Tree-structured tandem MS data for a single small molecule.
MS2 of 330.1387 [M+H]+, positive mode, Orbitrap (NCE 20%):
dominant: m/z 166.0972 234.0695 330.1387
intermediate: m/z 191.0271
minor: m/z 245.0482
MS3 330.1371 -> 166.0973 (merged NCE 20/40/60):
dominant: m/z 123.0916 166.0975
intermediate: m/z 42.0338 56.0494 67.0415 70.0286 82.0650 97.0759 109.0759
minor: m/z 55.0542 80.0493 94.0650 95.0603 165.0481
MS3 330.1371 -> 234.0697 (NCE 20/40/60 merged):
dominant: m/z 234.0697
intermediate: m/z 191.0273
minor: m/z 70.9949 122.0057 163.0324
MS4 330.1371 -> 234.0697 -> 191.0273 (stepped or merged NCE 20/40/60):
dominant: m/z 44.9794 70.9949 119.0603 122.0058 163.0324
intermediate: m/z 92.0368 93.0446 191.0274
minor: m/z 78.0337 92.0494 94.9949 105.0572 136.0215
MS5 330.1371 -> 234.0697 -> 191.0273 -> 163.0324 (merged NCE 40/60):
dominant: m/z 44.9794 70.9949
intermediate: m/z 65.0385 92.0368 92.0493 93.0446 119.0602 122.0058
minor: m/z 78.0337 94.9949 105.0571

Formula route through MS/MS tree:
C16H20N5OS+ -(C8H8N2S)-> C8H12N3O+
C16H20N5OS+ -(C5H8N2)-> C11H12N3OS+ -(C2H5N)-> C9H7N2OS+ -(CO)-> C8H7N2S+
{"formula": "C16H19N5OS", "smiles": "Cc1cc(C)n(CCNC(=O)c2nc(-n3cccc3)sc2C)n1"}
